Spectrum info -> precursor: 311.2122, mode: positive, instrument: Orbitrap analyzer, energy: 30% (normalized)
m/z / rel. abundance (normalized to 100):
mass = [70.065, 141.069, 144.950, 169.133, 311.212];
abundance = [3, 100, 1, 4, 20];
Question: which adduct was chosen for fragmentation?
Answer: [M+H]+
Question: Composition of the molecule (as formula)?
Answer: C20H26N2O
Question: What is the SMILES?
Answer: c1cc(CN2CCC(C(=O)NC(C)(C)C)C2)c2ccccc2c1
